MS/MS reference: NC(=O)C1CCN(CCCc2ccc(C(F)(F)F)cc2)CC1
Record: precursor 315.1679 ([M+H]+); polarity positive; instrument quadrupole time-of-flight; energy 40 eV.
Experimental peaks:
>30% at m/z 98.097 [C6H12N+] 112.076 [C6H10NO+] 159.042 [C8H6F3+] 270.146 [C15H19F3N+] 298.142 [C16H19F3NO+] 315.168 [C16H22F3N2O+].
5-30% at m/z 84.081 [C5H10N+] 94.065 [C6H8N+] 108.081 [C7H10N+] 126.092 [C7H12NO+] 167.067 [C10H9F2+] 268.130 [C15H17F3N+].
